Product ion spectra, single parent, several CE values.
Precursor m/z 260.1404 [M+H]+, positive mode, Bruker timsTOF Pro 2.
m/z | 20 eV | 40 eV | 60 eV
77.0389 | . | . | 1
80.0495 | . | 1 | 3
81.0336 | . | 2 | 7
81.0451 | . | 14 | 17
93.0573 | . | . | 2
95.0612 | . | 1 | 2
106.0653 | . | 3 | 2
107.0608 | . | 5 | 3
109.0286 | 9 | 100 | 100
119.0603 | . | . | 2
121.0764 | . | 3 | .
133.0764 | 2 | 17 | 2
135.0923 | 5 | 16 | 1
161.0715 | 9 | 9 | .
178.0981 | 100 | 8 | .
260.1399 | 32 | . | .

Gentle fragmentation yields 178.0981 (C9H12N3O+) as the main ion, while stronger fragmentation makes 109.0286 (C6H5O2+) the main ion.
1. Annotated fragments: 178.0981 C9H12N3O+; 135.0923 C8H11N2+; 133.0764 C8H9N2+; 109.0286 C6H5O2+; 81.0451 C4H5N2+
2. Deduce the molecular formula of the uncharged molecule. C14H17N3O2
3. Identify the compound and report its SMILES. Cc1ccoc1C(=O)N1CCCC(c2ccn[nH]2)C1
